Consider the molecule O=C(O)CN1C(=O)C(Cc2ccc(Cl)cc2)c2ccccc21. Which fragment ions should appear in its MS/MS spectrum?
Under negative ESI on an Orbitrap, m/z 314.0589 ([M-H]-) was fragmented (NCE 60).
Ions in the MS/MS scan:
ProductMz abundance Annotation
111.000 5 C6H4Cl-
125.016 4 C7H6Cl-
130.065 6 C9H8N-
131.037 4 C8H5NO-
132.045 20 C8H6NO-
144.045 100 C9H6NO-
270.068 5 C16H13ClNO-
